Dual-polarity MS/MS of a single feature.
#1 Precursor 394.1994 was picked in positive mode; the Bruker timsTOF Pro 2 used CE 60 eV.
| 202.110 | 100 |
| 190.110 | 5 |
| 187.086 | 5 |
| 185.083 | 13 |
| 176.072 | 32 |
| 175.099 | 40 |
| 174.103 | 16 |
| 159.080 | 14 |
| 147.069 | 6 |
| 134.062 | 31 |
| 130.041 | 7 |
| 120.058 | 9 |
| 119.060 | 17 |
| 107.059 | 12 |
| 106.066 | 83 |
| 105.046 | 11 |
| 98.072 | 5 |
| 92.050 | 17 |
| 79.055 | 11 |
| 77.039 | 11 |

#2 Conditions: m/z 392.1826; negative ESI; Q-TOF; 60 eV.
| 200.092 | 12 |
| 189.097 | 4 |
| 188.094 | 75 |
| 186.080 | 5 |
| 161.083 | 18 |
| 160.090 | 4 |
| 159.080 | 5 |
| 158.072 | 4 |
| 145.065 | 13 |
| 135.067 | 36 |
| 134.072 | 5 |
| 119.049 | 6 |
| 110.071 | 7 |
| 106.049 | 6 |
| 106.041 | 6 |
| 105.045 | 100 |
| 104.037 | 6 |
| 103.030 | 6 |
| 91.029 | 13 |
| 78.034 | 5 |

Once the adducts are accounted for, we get 393.1921 from 394.1994 as [M+H]+, 393.1899 from 392.1826 as [M-H]-.
Q: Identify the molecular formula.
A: C20H23N7O2
Q: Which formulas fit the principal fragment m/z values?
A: from the [M+H]+ precursor, 202.110 C10H12N5+, 176.072 C10H10NO2+, 175.099 C9H11N4+, 134.062 C8H8NO+, 106.066 C7H8N+
Q: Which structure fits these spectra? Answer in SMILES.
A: CCc1nnc(C2CN(C(=O)c3cccc(CNC(C)=O)c3)Cc3c[nH]nc32)[nH]1
